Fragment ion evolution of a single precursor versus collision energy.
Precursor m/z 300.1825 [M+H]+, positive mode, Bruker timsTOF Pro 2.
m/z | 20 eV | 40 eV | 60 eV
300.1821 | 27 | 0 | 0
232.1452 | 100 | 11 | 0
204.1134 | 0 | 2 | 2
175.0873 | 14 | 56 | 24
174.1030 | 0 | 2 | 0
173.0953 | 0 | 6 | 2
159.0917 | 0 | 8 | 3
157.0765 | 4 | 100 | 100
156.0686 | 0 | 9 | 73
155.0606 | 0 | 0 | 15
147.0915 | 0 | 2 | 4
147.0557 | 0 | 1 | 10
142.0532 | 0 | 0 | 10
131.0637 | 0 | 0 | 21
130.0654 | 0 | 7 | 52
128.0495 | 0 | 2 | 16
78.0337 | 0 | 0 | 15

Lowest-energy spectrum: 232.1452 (C13H18N3O+) on top. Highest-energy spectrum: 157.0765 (C10H9N2+) on top.
Major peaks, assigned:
232.1452 C13H18N3O+, 175.0873 C10H11N2O+, 157.0765 C10H9N2+, 156.0686 C10H8N2+, 155.0606 C10H7N2+, 147.0557 C8H7N2O+, 130.0654 C9H8N+, 128.0495 C9H6N+
Provide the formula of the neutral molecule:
C16H21N5O
Proposed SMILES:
O=C(NCCCn1ccnc1)c1cccnc1N1CCCC1
